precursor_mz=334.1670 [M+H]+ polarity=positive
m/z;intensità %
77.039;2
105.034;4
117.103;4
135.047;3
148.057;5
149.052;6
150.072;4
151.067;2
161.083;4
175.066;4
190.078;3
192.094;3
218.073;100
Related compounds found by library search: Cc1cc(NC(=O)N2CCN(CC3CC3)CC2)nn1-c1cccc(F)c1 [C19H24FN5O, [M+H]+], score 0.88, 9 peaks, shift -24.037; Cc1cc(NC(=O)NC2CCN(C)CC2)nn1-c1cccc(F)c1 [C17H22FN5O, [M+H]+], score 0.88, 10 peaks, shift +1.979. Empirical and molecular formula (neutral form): C16H20FN5O2. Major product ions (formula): 218.073 C11H9FN3O+; 175.066 C10H8FN2+; 117.103 C5H13N2O+. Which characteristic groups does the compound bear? amide; urea; benzene ring; pyrazole; aryl fluoride. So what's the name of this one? 2-({[1-(3-fluorophenyl)-5-methyl-1H-pyrazol-3-yl]carbamoyl}amino)-N-propylacetamide. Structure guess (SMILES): CCCNC(=O)CNC(=O)Nc1cc(C)n(-c2cccc(F)c2)n1. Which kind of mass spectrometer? Bruker timsTOF Pro 2. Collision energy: 40 eV. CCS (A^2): 187.4.
